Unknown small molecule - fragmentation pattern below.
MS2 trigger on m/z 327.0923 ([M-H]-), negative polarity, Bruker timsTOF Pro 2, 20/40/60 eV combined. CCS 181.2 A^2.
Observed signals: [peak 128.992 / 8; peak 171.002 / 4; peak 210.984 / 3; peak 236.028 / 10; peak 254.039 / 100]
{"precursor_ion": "C15H17ClFN2O3-", "formula": "C15H18ClFN2O3", "smiles": "CNC(=O)CC1(O)CCCN(C(=O)c2ccc(Cl)c(F)c2)C1"}
